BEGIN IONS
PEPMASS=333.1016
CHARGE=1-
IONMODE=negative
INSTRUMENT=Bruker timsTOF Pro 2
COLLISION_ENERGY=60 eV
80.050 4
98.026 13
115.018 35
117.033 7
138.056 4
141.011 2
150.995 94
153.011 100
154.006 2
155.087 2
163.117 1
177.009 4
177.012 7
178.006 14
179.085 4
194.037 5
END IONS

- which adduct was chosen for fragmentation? [M-H]-
- Monoisotopic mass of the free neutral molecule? 334.1084
- Propose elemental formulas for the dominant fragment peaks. 178.006 C9H5ClNO-, 153.011 C8H6ClO-, 150.995 C8H4ClO-, 115.018 C8H3O-, 98.026 C4H4NO2-
- From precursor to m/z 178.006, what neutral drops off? C8H13NO2
- Identify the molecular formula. C17H19ClN2O3
- What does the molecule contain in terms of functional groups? amide, lactam, benzene ring, furan, aryl chloride
- Top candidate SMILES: c1(C(C)NC(=O)C2CC(=O)N(CC)C2)cc2cc(Cl)ccc2o1
